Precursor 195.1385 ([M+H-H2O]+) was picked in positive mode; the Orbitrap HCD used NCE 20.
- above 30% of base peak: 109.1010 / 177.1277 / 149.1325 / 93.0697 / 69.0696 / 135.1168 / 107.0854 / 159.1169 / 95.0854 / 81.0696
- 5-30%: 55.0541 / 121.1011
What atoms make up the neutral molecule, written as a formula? C12H20O3
Structure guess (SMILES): CC(C)(O)CCCCCC1C=CC(=O)O1
Compound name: 5-(6-Methyl-6-hydroxyheptyl)furan-2(5H)-one
